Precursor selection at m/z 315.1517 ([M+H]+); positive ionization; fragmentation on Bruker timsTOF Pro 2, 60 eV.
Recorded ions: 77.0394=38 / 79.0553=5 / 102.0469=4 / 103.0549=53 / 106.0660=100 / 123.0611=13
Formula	C18H19FN2O2
Groups	amide; benzene ring; aryl fluoride
Smiles	CC(=O)Nc1ccc(CC(=O)NCCc2cccc(F)c2)cc1
Name	2-(4-acetamidophenyl)-N-[2-(3-fluorophenyl)ethyl]acetamide
